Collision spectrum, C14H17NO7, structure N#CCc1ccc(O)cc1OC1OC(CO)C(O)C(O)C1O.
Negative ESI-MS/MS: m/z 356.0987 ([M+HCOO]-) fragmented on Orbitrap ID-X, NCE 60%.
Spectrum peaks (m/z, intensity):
- HIGH (above 30% of base peak): 121.029
- MID (5-30%): 148.040
